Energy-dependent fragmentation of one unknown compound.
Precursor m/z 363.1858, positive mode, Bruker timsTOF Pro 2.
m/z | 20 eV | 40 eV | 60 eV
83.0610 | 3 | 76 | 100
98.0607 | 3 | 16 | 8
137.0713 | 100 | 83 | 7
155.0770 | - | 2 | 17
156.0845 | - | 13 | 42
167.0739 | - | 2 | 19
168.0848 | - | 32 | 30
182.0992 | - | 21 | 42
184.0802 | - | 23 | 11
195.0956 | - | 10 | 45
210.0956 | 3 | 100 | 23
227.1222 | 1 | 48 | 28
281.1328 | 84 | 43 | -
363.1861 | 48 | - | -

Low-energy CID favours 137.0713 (C7H9N2O+), whereas high-energy CID favours 83.0610 (C4H7N2+).
Precursor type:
[M+H]+
Which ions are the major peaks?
281.1328 C14H21N2O2S+; 227.1222 C11H19N2OS+; 210.0956 C11H16NOS+; 195.0956 C10H15N2S+; 184.0802 C9H14NOS+; 182.0992 C10H16NS+; 168.0848 C9H14NS+; 156.0845 C8H14NS+
What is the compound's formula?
C18H26N4O2S
Elucidated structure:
c1sc(C2CN(C(=O)CCn3cc(C)cn3)CCO2)nc1C(C)(C)C
